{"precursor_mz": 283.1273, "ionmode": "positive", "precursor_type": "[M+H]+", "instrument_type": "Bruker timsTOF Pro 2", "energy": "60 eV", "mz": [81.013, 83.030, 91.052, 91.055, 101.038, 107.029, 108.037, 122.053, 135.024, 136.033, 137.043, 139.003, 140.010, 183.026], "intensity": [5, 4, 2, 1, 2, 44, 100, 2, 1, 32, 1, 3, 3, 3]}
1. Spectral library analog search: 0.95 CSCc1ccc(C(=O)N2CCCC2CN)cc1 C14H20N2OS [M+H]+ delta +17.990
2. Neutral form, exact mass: 282.1202
3. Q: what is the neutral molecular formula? C14H19FN2OS
4. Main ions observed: 136.033 C8H5FO+, 108.037 C7H5F+, 107.029 C7H4F+
5. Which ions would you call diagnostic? 91.052 = benzyl/tropylium
6. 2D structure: CSCc1cc(C(=O)N2CCCC(N)C2)ccc1F
7. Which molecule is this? 1-{4-fluoro-3-[(methylsulfanyl)methyl]benzoyl}piperidin-3-amine
